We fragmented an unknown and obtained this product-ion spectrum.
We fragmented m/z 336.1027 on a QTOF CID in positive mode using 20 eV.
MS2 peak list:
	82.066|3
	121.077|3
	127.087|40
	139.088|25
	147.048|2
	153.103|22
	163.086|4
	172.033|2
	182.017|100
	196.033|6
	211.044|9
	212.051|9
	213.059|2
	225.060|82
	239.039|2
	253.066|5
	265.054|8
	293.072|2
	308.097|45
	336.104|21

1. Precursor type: [M+H]+
2. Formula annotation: C15H15ClFN5O
3. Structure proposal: Cc1cc(CN(C)Cc2cn(-c3ccc(F)c(Cl)c3)nn2)no1
4. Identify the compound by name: {[1-(3-chloro-4-fluorophenyl)-1H-1,2,3-triazol-4-yl]methyl}(methyl)[(5-methyl-1,2-oxazol-3-yl)methyl]amine
